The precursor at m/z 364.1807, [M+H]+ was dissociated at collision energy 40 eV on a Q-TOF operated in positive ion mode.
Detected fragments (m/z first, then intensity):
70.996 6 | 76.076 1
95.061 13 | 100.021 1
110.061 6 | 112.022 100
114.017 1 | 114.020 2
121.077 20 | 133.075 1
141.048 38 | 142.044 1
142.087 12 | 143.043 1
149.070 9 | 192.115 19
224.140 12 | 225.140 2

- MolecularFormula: C17H25N5O2S
- Structure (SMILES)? COCCN1C(=O)CC(CNCc2cnc(C)s2)C1c1cnn(C)c1
